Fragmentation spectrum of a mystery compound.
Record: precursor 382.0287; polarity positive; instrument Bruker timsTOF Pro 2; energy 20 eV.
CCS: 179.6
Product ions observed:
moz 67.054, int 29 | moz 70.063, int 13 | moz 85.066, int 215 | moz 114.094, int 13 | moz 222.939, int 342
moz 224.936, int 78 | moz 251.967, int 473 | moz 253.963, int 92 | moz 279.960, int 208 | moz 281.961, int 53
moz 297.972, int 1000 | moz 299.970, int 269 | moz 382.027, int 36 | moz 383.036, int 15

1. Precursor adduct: [M+H]+
2. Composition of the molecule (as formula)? C16H16BrNO5
3. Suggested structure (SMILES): O=C(O)CN(C(=O)c1cc2cc(Br)ccc2o1)C1CCOCC1
